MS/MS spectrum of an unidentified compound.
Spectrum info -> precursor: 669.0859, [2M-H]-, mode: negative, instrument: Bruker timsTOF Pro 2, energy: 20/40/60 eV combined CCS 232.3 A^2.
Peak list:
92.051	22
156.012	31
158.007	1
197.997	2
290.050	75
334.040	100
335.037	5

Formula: C15H13NO6S
Smiles: O=C(O)c1cc(S(=O)(=O)Nc2ccccc2)cc2c1OCCO2
